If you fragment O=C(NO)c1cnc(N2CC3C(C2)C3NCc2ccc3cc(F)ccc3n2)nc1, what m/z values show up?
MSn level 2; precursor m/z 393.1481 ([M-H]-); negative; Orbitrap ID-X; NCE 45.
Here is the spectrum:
peak_mz & I(rel) \\
57.9930 & 100 \\
121.0515 & 7 \\
205.0725 & 5 \\
41.9981 & 5 \\
165.0411 & 4 \\
